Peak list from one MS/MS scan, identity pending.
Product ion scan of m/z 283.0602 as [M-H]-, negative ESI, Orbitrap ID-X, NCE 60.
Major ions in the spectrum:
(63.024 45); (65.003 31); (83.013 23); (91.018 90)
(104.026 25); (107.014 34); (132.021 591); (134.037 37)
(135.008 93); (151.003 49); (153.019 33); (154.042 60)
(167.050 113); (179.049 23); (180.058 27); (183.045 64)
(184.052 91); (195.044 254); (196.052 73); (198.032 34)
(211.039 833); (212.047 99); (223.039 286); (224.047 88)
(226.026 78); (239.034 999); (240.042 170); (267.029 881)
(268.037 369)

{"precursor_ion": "C16H11O5-", "neutral_losses": "CH3 (a methyl radical) to 268.037", "formula": "C16H12O5", "rdbe": "11", "np_class": "Shikimates and Phenylpropanoids / Isoflavonoids / Isoflavones", "smiles": "c1oc2cc(O)cc(O)c2c(=O)c1-c1ccc(OC)cc1", "name": "biochanin A", "main_family": "Fabaceae"}
